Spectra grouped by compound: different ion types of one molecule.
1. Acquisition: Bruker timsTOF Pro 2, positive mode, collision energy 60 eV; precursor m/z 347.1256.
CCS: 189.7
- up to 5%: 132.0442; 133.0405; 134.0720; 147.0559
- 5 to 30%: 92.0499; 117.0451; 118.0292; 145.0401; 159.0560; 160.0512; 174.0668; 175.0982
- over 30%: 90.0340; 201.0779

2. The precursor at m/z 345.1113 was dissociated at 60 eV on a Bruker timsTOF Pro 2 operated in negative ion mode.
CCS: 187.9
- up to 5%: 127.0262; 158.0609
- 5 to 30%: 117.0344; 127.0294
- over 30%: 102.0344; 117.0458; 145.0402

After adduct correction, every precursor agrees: 346.1183 from 347.1256 as [M+H]+; 346.1186 from 345.1113 as [M-H]-.
{"formula": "C18H14N6O2", "fragments": "from the [M-H]- precursor, 145.0402 C8H5N2O-, 127.0294 C8H3N2-, 117.0458 C7H5N2-, 102.0344 C7H4N-", "smiles": "Cn1cnnc1-c1cccc(NC(=O)c2n[nH]c(=O)c3ccccc23)c1"}
